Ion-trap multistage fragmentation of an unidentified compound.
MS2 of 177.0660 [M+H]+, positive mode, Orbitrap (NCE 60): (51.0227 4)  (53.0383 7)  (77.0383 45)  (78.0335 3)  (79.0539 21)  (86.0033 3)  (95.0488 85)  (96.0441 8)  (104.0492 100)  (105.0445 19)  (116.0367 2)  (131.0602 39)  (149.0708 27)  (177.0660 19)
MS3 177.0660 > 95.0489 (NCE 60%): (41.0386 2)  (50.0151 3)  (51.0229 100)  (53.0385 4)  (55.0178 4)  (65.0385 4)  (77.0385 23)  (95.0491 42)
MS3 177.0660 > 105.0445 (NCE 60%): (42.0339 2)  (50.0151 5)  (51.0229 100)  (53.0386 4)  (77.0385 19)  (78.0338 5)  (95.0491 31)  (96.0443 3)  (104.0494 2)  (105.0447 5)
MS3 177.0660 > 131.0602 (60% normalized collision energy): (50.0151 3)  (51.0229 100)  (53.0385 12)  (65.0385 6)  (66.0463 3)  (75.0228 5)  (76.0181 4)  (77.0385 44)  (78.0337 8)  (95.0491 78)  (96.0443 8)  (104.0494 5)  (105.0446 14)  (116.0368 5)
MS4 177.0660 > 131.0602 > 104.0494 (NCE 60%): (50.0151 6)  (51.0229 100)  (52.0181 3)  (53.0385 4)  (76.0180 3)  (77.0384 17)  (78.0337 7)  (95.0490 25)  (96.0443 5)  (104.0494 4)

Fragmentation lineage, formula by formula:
C9H9N2O2+ -(CH2O2)-> C8H7N2+ -(CHN)-> C7H6N+
Best-fit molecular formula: C9H8N2O2
Annotation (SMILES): Cc1ccn2cc(C(=O)O)nc2c1
Putative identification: 7-methylimidazo[1,2-a]pyridine-2-carboxylic acid
